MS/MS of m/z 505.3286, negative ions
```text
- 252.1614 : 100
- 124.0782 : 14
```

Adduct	[2M-H]-
Formula	C14H23NO3
Fragments	252.1614 C14H22NO3-, 124.0782 C7H10NO-
Smiles	CCC(CC)(CNC(=O)C1CC=CCC1)C(=O)O
Name	2-{[(cyclohex-3-en-1-yl)formamido]methyl}-2-ethylbutanoic acid
Instrument	Bruker timsTOF Pro 2
Collision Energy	40 eV
Ccs	220.1
